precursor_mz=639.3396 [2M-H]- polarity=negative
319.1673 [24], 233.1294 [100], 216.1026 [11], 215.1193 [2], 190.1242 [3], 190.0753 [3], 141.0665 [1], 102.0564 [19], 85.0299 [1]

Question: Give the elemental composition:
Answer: C17H24N2O4
Question: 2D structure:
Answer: Cc1cccc(C(=O)NC(C(=O)NCC(C)C(=O)O)C(C)C)c1
Question: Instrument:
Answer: Bruker timsTOF Pro 2
Question: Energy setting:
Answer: 60 eV
Question: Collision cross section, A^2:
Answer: 248.2
